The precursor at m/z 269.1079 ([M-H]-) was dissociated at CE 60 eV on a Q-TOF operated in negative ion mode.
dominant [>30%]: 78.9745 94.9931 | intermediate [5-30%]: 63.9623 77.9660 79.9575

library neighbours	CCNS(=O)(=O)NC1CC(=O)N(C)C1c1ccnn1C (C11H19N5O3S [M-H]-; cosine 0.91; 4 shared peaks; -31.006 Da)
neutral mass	270.1150
candidate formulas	C11H18N4O2S (+0.5 ppm), C11H15F5N2 (-1.3 ppm), C6H13F3N8O (-4.7 ppm); 23 CHNOPSFCl formulas within 10 ppm
formula	C11H18N4O2S
precursor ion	C11H17N4O2S-
rdbe	5
smiles	Cc1cccc(N2CCC(NS(N)(=O)=O)CC2)n1
